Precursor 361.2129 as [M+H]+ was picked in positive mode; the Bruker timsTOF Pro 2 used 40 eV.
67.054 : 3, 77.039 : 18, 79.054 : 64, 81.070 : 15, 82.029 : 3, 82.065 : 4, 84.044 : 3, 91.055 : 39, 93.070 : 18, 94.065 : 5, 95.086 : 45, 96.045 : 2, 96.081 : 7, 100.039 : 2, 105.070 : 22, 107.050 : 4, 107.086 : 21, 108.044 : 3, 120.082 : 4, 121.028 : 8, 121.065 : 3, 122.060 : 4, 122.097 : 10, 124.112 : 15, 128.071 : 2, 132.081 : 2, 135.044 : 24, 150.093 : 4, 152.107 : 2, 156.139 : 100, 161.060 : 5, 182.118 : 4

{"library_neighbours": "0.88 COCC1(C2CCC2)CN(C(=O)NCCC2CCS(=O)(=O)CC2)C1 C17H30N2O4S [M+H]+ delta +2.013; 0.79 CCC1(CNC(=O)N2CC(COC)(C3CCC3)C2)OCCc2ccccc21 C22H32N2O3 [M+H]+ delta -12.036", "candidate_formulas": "C15H31F3N2O2S (-0.6 ppm), C20H28N2O4 (+2.0 ppm), C10H27ClF2N10 (-5.7 ppm); 41 CHNOPSFCl formulas within 10 ppm", "formula": "C20H28N2O4", "rdbe": "8", "smiles": "COCC1(C2CCC2)CN(C(=O)NCCC2COc3ccccc3O2)C1"}
